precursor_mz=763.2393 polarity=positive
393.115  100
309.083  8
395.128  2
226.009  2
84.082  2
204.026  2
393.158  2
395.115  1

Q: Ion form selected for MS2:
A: [2M+Na]+
Q: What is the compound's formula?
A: C16H17F3N4O3
Q: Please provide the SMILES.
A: Cc1nc(C2CCCCN2C(=O)Cn2cccc(C(F)(F)F)c2=O)no1
Q: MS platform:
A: Bruker timsTOF Pro 2
Q: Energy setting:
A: 20/40/60 eV combined
Q: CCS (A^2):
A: 246.9
